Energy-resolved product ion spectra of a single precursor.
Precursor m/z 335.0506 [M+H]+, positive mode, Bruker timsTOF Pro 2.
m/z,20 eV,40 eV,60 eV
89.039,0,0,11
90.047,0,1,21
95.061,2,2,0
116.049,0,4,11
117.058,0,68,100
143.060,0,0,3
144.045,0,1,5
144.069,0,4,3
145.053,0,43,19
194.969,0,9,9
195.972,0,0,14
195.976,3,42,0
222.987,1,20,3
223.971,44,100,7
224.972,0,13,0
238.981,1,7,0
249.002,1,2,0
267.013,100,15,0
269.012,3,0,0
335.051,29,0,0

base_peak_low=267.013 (C11H12BrN2O+); base_peak_high=117.058 (C8H7N+)
{"formula": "C14H15BrN4O", "smiles": "c1ccnn1CCNC(=O)c1cc(Br)cnc1C1CC1"}
